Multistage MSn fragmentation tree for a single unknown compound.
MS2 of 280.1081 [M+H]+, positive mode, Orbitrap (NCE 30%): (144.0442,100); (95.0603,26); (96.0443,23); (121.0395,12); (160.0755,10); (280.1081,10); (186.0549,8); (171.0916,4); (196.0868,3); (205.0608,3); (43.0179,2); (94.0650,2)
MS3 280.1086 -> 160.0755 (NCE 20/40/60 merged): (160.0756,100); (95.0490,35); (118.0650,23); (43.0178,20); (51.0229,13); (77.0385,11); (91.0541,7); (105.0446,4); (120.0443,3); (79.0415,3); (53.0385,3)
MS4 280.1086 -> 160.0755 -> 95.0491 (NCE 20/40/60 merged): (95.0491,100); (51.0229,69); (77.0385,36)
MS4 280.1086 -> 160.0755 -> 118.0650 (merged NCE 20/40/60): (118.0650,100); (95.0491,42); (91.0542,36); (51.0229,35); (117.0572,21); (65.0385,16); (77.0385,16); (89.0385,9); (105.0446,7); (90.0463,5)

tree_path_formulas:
C16H14N3O2+ -(C6H4N2O)-> C10H10NO+ -(C2H2O)-> C8H8N+
formula	C16H13N3O2
smiles	c1cc(NC(=O)c2c(-c3ccccc3)noc2C)ccn1
